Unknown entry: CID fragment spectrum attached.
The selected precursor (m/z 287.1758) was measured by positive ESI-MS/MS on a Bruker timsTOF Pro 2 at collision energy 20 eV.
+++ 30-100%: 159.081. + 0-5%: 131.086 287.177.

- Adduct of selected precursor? [M+H]+
- Neutral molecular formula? C17H22N2O2
- Annotated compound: N-[(2-methyl-5-oxopyrrolidin-2-yl)methyl]-5,6,7,8-tetrahydronaphthalene-1-carboxamide
- Structure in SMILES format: CC1(CNC(=O)c2cccc3c2CCCC3)CCC(=O)N1
